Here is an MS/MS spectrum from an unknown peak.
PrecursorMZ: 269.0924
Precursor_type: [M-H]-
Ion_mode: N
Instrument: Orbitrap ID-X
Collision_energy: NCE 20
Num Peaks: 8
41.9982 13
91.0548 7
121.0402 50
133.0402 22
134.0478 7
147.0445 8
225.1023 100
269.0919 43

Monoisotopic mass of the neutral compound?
270.1004
Which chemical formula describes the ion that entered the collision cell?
C15H13N2O3-
Major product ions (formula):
225.1023 C14H13N2O-; 147.0445 C9H7O2-; 134.0478 C7H6N2O-; 133.0402 C7H5N2O-; 121.0402 C6H5N2O-; 91.0548 C7H7-; 41.9982 CNO-
The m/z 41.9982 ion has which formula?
CNO-
List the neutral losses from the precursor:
CO2 (carbon dioxide) to 225.1023
Key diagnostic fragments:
41.9982 = cyanate
Formula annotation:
C15H14N2O3
What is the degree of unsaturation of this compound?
10
Which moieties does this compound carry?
carboxylic acid, amide, benzene ring, pyridine
Give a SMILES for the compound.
O=C(NC(Cc1ccccc1)C(=O)O)c1cccnc1
